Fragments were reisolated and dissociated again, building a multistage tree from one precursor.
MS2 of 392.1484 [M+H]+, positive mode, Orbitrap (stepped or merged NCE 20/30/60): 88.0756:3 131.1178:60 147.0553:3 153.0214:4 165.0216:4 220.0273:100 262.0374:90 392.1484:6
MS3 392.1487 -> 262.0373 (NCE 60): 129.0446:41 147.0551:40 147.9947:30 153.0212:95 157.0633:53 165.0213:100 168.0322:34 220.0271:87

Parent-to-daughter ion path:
C18H23ClN5O3+ -(C6H14N2O)-> C12H9ClN3O2+
Formula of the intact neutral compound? C18H22ClN5O3. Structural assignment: CC(=O)Nc1c(C(=O)N2CCN(CCO)CC2)cnn1-c1ccccc1Cl.
